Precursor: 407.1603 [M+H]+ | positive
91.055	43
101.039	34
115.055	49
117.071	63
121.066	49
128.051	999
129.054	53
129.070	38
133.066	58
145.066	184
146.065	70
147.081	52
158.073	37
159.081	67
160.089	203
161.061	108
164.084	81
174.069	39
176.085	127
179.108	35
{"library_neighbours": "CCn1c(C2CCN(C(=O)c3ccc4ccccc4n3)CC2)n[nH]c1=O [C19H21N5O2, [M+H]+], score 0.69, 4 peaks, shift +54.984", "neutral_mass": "406.1529", "candidate_formulas": "C23H22N2O5 (+0.4 ppm), C15H23F5N2O5 (+0.8 ppm), C15H32ClFN2O3S2 (+0.8 ppm), C16H28ClN4O4P (-1.6 ppm), C14H27N6O4PS (-5.4 ppm); 159 CHNOPSFCl formulas within 10 ppm", "formula": "C23H22N2O5", "fragments": "176.085 C11H12O2+, 164.084 C10H12O2+, 161.061 C10H9O2+, 160.089 C11H12O+, 159.081 C11H11O+, 145.066 C10H9O+, 128.051 C9H6N+, 117.071 C9H9+", "diagnostic_ions": "121.066 = methoxybenzyl", "groups": "carboxylic acid; amide; methoxy; benzene ring; pyridine", "smiles": "c1cccc2nc(C(=O)N3CCc4cc(OC)c(OC)cc4C3CC(=O)O)ccc12", "instrument": "Bruker timsTOF Pro 2", "collision_energy": "60 eV", "ccs": "197.8"}
